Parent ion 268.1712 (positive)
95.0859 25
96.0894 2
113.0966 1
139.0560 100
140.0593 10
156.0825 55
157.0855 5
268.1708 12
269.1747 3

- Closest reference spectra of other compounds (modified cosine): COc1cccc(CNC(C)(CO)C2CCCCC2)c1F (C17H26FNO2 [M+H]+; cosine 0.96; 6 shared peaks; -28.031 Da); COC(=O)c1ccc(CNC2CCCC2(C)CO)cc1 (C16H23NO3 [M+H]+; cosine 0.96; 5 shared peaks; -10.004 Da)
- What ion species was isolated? [M+H]+
- exact_mass_neutral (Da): 267.1635
- Assigned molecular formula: C15H22FNO2
- Give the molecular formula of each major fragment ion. 156.0825 C8H11FNO+, 139.0560 C8H8FO+, 95.0859 C7H11+
- SMILES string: COc1ccc(F)c(CNC2(CCO)CCCC2)c1
- MS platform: Bruker timsTOF Pro 2
- Which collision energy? 20 eV
- CCS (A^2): 160.9
